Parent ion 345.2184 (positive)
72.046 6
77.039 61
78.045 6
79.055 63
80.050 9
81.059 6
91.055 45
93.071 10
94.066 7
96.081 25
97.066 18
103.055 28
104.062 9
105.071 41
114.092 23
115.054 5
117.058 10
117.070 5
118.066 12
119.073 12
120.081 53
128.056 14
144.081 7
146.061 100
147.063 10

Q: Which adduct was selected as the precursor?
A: [M+H]+
Q: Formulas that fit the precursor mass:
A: C11H30FN6O3P (+3.0 ppm), C20H28N2O3 (+3.3 ppm), C15H26F2N6O (-7.2 ppm), C17H30ClFN4 (-9.2 ppm); 26 CHNOPSFCl formulas within 10 ppm
Q: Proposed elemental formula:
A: C20H28N2O3
Q: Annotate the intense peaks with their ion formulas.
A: 146.061 C9H8NO+, 79.055 C6H7+, 77.039 C6H5+
Q: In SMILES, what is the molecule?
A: O=C(NCc1cccc(COC2CCCC2)c1)NC1CC2CCC1O2
Q: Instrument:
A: Bruker timsTOF Pro 2
Q: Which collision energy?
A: 60 eV
Q: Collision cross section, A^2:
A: 184.4
